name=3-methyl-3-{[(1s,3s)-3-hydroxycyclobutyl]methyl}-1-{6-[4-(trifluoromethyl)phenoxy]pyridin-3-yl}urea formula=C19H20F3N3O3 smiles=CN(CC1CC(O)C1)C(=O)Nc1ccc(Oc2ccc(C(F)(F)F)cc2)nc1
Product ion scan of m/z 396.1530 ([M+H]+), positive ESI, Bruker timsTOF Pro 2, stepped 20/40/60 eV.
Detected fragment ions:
HIGH (over 30%): m/z 281.0542 [C13H8F3N2O2+]
MID (5 to 30%): m/z 116.1077 [C6H14NO+], 119.0247, 261.0478, 396.1536 [C19H21F3N3O3+]
LOW (up to 5%): m/z 91.0298, 213.0471
Ion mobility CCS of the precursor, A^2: 197.0
